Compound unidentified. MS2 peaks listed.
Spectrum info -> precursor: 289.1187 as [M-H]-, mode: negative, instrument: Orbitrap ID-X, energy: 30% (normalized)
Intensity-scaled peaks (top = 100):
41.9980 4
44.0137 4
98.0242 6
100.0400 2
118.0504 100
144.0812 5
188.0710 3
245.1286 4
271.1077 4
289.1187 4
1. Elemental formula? C15H18N2O4
2. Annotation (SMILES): C(=O)(O)C(CCO)NC(=O)Cn1c(C)cc2ccccc21
